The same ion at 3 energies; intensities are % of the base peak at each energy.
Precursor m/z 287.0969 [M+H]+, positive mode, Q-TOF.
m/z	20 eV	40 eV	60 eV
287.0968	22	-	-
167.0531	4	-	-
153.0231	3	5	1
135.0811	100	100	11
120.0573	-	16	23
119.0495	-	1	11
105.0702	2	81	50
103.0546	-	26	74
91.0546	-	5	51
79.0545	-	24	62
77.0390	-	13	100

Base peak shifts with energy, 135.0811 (C9H11O+) first, then 77.0390 (C6H5+) at the top of the ramp.
Anyone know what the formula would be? C14H14N4OS. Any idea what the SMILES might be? c1ccn2nc(SCCc3ccc(OC)cc3)nc2n1.
